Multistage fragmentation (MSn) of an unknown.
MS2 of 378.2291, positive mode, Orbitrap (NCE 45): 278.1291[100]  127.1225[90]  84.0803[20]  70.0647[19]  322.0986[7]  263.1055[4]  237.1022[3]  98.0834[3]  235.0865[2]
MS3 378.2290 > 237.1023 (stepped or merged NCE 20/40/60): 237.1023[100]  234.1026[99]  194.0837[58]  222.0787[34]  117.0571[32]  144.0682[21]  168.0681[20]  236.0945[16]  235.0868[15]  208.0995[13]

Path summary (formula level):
C22H28N5O+ -(C7H15N3)-> C15H13N2O+
1. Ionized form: [M+H]+
2. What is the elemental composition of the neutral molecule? C22H27N5O
3. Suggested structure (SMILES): COc1ccc(-c2nc(NCCN3CCN(C)CC3)c3ccccc3n2)cc1
